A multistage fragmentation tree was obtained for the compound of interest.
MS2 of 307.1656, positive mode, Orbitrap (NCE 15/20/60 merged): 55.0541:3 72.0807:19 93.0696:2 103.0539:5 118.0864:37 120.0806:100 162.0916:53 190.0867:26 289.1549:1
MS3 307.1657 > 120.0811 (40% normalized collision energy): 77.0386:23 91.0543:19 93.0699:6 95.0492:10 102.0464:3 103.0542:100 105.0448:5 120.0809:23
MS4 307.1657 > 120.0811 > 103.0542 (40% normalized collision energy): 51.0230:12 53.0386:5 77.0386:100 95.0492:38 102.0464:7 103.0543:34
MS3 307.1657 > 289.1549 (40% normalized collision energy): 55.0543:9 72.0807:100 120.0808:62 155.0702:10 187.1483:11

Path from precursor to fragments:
C16H23N2O4+ -(C8H13NO4)-> C8H10N+ -(H3N)-> C8H7+
C16H23N2O4+ -(H2O)-> C16H21N2O3+
1. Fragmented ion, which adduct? [M+H]+
2. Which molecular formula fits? C16H22N2O4
3. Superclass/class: Carboxylic acids and derivatives / Amino acids, peptides, and analogues
4. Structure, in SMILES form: CC(=O)NC(Cc1ccccc1)C(=O)NC(C(=O)O)C(C)C
5. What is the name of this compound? acetyl-phenylalanylvaline
